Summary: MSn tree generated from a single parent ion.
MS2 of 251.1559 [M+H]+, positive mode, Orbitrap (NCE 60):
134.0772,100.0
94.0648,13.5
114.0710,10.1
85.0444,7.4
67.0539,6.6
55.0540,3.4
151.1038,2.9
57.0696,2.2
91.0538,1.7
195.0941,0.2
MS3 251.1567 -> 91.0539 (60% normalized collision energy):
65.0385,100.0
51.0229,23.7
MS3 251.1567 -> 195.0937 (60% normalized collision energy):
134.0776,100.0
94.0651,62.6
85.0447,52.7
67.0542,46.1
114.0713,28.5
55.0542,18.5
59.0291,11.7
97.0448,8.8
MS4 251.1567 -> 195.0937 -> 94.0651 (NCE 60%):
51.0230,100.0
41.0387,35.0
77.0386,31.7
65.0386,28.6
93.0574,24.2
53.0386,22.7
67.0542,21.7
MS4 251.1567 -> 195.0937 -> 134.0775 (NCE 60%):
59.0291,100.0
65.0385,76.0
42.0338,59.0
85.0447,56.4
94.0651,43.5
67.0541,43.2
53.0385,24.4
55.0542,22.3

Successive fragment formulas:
C11H21F2N2O2+ -(C4H8)-> C7H13F2N2O2+ -(CH5F2NO2)-> C6H8N+
C11H21F2N2O2+ -(C4H8)-> C7H13F2N2O2+ -(CH3NO2)-> C6H10F2N+
formula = C11H20F2N2O2
smiles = CC(C)(C)OC(=O)NCC1CCC(F)(F)CN1
